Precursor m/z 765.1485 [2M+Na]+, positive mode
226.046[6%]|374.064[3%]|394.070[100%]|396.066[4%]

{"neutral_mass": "371.0803", "formula": "C17H16F3NO3S", "rdbe": "9", "instrument": "Bruker timsTOF Pro 2", "collision_energy": "20/40/60 eV combined", "ccs": "242.2"}
